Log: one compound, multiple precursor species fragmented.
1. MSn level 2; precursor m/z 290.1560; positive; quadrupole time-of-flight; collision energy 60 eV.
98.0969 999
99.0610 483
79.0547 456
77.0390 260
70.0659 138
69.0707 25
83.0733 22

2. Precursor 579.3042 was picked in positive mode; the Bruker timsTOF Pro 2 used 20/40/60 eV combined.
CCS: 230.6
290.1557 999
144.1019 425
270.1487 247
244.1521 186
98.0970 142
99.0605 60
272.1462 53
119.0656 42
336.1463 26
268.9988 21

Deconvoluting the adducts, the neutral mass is 289.1487 from 290.1560 as [M+H]+; 289.1485 from 579.3042 as [2M+H]+.
Which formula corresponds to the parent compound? C14H21F2NO3
Assigned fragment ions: from the [M+H]+ precursor, 99.0610 C6H8F+; 98.0969 C6H12N+; 79.0547 C6H7+; 77.0390 C6H5+; 70.0659 C4H8N+
Can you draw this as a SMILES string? CC1CCCN(C(=O)C2CCC(F)(F)CC2)C1C(=O)O
